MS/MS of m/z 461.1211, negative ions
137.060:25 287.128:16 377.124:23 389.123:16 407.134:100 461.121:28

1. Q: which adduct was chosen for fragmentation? [M+Cl]-
2. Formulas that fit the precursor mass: C20H25F2N2O4P (-0.7 ppm), C20H26O10 (-2.1 ppm), C16H22F4N4O5 (-2.2 ppm), C16H29Cl2FN6S (-4.3 ppm), C14H30ClF2N2O6P (+4.4 ppm); 104 CHNOPSFCl formulas within 5 ppm
3. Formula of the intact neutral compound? C20H26O10
4. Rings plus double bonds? 8
5. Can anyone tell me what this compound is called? yadanziolide A
6. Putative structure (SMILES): CC1=CC(=O)C(O)C2(C)C1CC1OC(=O)C(O)C3(O)C4(CO)OCC13C2C(O)C4O
7. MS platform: Orbitrap ID-X
8. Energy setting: merged NCE 20/30/60
